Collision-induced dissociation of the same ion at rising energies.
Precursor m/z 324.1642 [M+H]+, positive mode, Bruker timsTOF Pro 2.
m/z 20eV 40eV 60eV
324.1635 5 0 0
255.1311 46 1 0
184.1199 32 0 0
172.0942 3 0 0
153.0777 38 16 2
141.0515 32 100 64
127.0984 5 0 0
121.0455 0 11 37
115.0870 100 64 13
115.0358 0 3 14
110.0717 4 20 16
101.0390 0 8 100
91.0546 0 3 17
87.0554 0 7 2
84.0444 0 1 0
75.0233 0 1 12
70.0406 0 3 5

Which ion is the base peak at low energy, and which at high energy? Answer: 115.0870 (C5H11N2O+) and 101.0390 (C8H5+), respectively.
Fragments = 255.1311 C13H17F2N2O+, 184.1199 C7H14N5O+, 153.0777 C6H9N4O+, 141.0515 C8H7F2+, 115.0870 C5H11N2O+, 115.0358 C6H5F2+, 110.0717 C5H8N3+, 101.0390 C8H5+
Formula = C15H19F2N5O
Smiles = CC(c1ccc(F)c(F)c1)N(C)C(=O)NCCCn1cncn1
